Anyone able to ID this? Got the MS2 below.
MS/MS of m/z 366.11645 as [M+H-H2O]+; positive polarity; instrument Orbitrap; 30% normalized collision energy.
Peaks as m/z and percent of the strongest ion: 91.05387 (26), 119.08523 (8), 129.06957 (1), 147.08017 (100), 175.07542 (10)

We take [M+H-H2O]+, so the intact neutral weighs 366.11645 + 17.0033 = 383.1197 Da.
Of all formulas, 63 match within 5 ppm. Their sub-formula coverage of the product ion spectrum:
C14H21N7O2S2 -0.2 ppm, 100%
C15H20F3NO7 +1.4 ppm, 100%
C21H21NO4S +1.6 ppm, 100%
C16H16F3N5O3 -2.1 ppm, 100%
C13H17N7O7 +2.1 ppm, 100%
Spectrum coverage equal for C21H21NO4S and C13H17N7O7. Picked C21H21NO4S, +1.6 ppm, RDBE 12.
Observed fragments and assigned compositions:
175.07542 C11H11O2+, loss of C10H9NOS
147.08017 C10H11O+, loss of C11H9NO2S
119.08523 C9H11+, loss of C12H9NO3S
91.05387 C7H7+, loss of C14H13NO3S
Annotation: o1cccc1C(O)(CNC(=O)C1(c2ccccc2OC)CC1)c1ccsc1, C21H21NO4S
A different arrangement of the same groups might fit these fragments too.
